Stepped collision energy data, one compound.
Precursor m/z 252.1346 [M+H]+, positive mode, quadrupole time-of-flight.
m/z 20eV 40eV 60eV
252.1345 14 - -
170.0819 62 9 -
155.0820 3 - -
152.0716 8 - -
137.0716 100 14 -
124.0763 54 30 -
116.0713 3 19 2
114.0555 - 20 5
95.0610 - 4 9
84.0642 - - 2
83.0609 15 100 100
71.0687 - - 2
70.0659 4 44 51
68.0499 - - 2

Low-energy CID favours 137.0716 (C7H9N2O+), whereas high-energy CID favours 83.0609 (C4H7N2+).
Question: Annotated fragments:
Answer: 170.0819 C8H12NO3+, 137.0716 C7H9N2O+, 124.0763 C7H10NO+, 116.0713 C5H10NO2+, 114.0555 C5H8NO2+, 83.0609 C4H7N2+, 70.0659 C4H8N+
Question: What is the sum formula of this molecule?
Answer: C12H17N3O3
Question: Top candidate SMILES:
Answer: Cc1cnn(CCC(=O)N2CCCC2C(=O)O)c1
Question: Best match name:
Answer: 1-[3-(4-methyl-1H-pyrazol-1-yl)propanoyl]pyrrolidine-2-carboxylic acid
